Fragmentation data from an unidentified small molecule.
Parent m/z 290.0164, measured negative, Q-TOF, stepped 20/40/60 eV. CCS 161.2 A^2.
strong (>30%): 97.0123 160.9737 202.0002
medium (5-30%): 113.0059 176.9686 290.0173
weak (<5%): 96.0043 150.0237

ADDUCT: [M-H]-
FORMULA: C10H13NO5S2
SMILES: Cc1ccc(S(=O)(=O)N2CCOCC2C(=O)O)s1
